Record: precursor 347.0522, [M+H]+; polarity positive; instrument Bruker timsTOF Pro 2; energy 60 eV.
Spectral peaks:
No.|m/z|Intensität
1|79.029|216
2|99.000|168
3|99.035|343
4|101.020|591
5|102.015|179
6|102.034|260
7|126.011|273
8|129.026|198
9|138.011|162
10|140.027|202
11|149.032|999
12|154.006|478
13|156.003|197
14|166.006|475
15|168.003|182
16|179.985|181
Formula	C13H10ClF3N4O2
Smiles	NC(=O)c1ccc(NC(=O)Cn2ccc(C(F)(F)F)n2)cc1Cl
